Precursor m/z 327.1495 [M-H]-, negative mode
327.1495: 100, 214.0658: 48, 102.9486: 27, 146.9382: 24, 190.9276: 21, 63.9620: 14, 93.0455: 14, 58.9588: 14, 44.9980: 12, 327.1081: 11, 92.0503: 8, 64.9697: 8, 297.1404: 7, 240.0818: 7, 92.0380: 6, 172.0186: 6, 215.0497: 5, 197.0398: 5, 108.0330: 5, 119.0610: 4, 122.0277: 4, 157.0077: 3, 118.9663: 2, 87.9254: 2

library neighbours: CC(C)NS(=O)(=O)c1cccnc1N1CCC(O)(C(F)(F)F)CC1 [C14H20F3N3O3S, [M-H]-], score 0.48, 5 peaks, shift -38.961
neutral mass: 328.1569
formula: C14H24N4O3S
fragments: 214.0658 C8H12N3O2S-, 93.0455 C5H5N2-, 92.0503 C6H6N-, 64.9697 HO2S-, 63.9620 O2S-
smiles: CC(C)NS(=O)(=O)c1cnccc1N1CCN(CCO)CC1
instrument: Orbitrap ID-X, MSn scans merged into one pseudo-MS2
collision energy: merged NCE 20/40/45/60
